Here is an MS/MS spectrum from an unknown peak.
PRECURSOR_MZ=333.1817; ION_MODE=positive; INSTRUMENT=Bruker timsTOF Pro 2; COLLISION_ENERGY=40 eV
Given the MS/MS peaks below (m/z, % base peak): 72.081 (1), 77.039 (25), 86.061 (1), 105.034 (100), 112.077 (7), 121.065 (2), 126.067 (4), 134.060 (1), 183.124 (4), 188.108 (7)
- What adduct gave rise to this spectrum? [M+H]+
- Formula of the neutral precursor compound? C18H24N2O4
- Compound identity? (2R)-2-[(1-benzoylpiperidin-4-yl)formamido]-3-methylbutanoic acid
- Best-matching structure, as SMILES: CC(C)C(NC(=O)C1CCN(C(=O)c2ccccc2)CC1)C(=O)O
